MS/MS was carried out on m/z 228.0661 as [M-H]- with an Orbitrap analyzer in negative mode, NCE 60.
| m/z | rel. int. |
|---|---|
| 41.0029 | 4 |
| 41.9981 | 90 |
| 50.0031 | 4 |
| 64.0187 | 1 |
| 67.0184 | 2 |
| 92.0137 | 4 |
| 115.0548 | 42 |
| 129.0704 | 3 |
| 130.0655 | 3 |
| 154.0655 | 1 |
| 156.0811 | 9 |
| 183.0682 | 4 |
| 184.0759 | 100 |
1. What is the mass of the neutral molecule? 229.0739
2. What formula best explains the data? C13H11NO3
3. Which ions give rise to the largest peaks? 184.0759 C12H10NO-; 183.0682 C12H9NO-; 156.0811 C11H10N-; 92.0137 C5H2NO-; 41.9981 CNO-
4. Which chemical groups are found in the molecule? carboxylic acid, benzene ring, pyridine
5. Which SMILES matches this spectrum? Cc1cccc(-c2ccc(C(=O)O)c(=O)[nH]2)c1
